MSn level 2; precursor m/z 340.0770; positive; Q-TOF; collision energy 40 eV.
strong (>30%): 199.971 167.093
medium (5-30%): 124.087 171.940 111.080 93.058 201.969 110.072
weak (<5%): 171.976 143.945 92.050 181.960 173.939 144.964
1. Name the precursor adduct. [M+H]+
2. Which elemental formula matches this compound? C13H18BrN5O
3. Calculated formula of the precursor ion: C13H19BrN5O+
4. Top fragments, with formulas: 199.971 C7H7BrNO+, 171.976 C6H7BrN+, 171.940 C5H3BrNO+, 167.093 C7H11N4O+, 143.945 C4H3BrN+, 124.087 C6H10N3+, 110.072 C5H8N3+, 93.058 C6H7N+
5. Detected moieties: amide; aryl bromide
6. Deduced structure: CCn1cc(Br)cc1C(=O)NCC(C)c1nncn1C
